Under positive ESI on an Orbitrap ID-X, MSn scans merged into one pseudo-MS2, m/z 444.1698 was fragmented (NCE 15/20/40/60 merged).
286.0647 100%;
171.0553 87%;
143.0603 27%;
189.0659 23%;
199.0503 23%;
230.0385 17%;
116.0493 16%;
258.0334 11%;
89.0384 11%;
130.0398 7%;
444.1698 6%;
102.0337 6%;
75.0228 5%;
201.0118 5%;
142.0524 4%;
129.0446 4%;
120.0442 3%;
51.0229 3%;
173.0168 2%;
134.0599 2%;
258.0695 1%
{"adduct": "[M+H]+", "neutral_mass": "443.1627", "candidate_formulas": "C21H25N5O4S (-0.5 ppm), C18H23F2N5O6 (+2.0 ppm), C21H28ClF2N3OS (+3.5 ppm), C18H23F6N3O3 (-4.1 ppm), C17H24F2N7O3P (-4.8 ppm); 101 CHNOPSFCl formulas within 5 ppm", "formula": "C21H25N5O4S", "groups": "amide; carbamate; thioether; benzene ring; indole; piperazine; pyrimidine", "smiles": "CCOC(=O)N1CCN(C(=O)CSc2nc3c([nH]c4ccccc43)c(=O)n2CC)CC1"}
